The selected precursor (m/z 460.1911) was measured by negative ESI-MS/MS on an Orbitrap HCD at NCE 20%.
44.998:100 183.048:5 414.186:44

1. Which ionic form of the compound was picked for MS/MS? [M+HCOO]-
2. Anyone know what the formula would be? C22H29N3O3S
3. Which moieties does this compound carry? amide, sulfonamide, benzene ring, pyridine, piperidine
4. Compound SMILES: Cc1cc(C)c(S(=O)(=O)N2CCC(C(=O)NCc3ccc(C)nc3)CC2)c(C)c1
